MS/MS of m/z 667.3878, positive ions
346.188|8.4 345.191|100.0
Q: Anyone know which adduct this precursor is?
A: [2M+Na]+
Q: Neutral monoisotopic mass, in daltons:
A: 322.2005
Q: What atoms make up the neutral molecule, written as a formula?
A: C16H26N4O3
Q: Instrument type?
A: Bruker timsTOF Pro 2
Q: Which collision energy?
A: 40 eV
Q: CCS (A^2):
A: 264.7
